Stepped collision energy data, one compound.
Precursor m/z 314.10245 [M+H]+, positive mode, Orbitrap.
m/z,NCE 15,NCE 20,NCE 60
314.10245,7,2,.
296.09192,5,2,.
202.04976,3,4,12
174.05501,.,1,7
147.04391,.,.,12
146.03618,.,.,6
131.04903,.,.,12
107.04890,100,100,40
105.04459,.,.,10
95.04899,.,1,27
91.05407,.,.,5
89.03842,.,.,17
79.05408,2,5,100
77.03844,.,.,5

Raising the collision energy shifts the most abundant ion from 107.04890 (C7H7O+) to 79.05408 (C6H7+).
1. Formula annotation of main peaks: 202.04976 C11H8NO3+, 147.04391 C9H7O2+, 131.04903 C9H7O+, 107.04890 C7H7O+, 95.04899 C6H7O+, 89.03842 C7H5+, 79.05408 C6H7+
2. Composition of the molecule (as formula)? C17H15NO5
3. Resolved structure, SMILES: O=C(NCCC(O)c1ccco1)c1cc(=O)c2ccccc2o1
